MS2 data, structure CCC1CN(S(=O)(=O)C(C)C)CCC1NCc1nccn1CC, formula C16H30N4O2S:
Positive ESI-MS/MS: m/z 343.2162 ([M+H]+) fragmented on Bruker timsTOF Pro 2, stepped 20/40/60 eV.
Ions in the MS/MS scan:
above 30% of base peak: 109.0763 [C6H9N2+]	343.2169 [C16H31N4O2S+] | 5-30%: 81.0449 [C4H5N2+]	97.0763 [C5H9N2+] | below 5%: 112.1123 [C7H14N+]
